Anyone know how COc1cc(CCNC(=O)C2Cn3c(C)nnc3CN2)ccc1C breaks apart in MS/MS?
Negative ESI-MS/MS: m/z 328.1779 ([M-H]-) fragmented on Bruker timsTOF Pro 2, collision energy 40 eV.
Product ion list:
MZ = [82.0424,95.0503,108.0571,109.0523,111.0679,135.0676,137.0835,149.0485]
abundance = [20,100,45,24,35,45,67,4]
assignment = ["C3H4N3-","","C5H6N3-","C4H5N4-","C4H7N4-","C6H7N4-","C6H9N4-","C6H5N4O-"]
CCS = 184.8
